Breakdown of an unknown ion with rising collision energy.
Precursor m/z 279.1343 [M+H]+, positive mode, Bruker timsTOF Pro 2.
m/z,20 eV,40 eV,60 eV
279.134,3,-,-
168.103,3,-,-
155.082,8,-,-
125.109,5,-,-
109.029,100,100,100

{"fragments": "109.029 C6H5O2+", "formula": "C14H18N2O4", "smiles": "CCCN(C(=O)c1ccc(C)o1)C1CC(=O)N(C)C1=O"}
